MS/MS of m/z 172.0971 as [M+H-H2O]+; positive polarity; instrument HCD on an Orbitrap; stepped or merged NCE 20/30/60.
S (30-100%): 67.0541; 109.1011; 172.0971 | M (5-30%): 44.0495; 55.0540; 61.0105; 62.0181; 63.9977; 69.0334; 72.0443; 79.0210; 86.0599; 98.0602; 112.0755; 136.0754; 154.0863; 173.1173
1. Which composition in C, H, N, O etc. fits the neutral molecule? C8H15NO4
2. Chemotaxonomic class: Organoheterocyclic compounds > Indolizidines
3. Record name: castanospermine
4. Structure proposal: OC1CN2CCC(O)C2C(O)C1O
5. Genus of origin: Castanospermum
